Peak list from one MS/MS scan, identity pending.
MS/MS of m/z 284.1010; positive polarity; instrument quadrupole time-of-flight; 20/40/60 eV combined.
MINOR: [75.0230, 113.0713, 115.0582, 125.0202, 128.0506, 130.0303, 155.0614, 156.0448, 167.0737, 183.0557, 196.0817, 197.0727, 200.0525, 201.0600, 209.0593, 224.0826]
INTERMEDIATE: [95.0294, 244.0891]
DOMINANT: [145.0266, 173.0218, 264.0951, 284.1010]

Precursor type [M+H]+; M(neutral) = 284.1010 - 1.0073 = 283.0937 Da.
Accurate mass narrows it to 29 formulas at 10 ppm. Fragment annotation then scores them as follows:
C8H18FN5OS2 +0.2 ppm, 87%
C8H18N3O6P +1.4 ppm, 62%
C8H10FN9O2 -1.5 ppm, 67%
C13H12F3N3O +1.7 ppm, 91%
C11H9N9O +2.5 ppm, 62%
The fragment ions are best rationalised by C13H12F3N3O (delta +1.7 ppm, RDBE 8).
What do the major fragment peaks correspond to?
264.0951 C13H12F2N3O+, loss of hydrogen fluoride (FH)
244.0891 C13H11FN3O+, loss of F2H2
173.0218 C8H4F3O+, loss of C5H9N3
145.0266 C7H4F3+, loss of C6H9N3O
125.0202 C7H3F2+, loss of C6H10FN3O
Solution: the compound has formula C13H12F3N3O and SMILES Cc1cc(NC(=O)c2ccccc2C(F)(F)F)n(C)n1.
